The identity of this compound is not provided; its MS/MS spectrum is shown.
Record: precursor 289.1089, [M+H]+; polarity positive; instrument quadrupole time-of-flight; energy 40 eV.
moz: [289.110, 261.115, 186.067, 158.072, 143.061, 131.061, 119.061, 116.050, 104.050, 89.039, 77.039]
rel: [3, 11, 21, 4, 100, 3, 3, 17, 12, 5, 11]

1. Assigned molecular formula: C17H12N4O
2. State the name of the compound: 10-methyl-3-phenyl-2H-[1,2,4]triazino[2,3-c]quinazolin-2-one
3. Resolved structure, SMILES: Cc1ccc2ncn3nc(-c4ccccc4)c(=O)nc3c2c1
